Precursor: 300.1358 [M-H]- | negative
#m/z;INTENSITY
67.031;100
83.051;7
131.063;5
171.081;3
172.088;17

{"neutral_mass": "301.1426", "formula": "C16H19N3O3", "fragments": "172.088 C10H10N3-; 83.051 C5H7O-; 67.031 C3H3N2-", "smiles": "CC(C)(CC(=O)Nc1cccc(Cn2cccn2)c1)C(=O)O", "instrument": "Bruker timsTOF Pro 2", "collision_energy": "60 eV", "ccs": "178.6"}
